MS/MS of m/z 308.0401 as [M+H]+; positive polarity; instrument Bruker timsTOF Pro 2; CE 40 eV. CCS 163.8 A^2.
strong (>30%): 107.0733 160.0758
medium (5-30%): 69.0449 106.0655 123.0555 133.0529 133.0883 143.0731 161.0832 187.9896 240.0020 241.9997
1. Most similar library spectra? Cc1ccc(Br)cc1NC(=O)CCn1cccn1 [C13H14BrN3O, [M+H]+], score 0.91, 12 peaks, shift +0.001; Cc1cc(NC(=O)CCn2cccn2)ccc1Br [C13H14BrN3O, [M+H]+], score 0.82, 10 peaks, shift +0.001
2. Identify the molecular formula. C13H14BrN3O
3. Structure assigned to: N-(4-bromo-2-methylphenyl)-3-(1H-pyrazol-1-yl)propanamide
4. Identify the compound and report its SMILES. Cc1cc(Br)ccc1NC(=O)CCn1cccn1
